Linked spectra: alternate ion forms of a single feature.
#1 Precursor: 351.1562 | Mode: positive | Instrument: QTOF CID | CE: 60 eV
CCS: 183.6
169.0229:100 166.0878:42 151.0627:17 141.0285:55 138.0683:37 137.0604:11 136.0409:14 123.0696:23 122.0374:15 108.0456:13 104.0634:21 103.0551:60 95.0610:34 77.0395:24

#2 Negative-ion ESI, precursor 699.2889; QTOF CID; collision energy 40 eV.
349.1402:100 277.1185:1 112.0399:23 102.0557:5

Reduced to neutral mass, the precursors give 350.1489 from 351.1562 as [M+H]+, 350.1481 from 699.2889 as [2M-H]-.
{"formula": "C17H22N2O6", "fragments": "from the [2M-H]- precursor, 349.1402 C17H21N2O6-, 112.0399 C5H6NO2-, 102.0557 C4H8NO2-", "smiles": "COc1cc(OC)cc(N2CC(C(=O)N(C)CCC(=O)O)CC2=O)c1"}
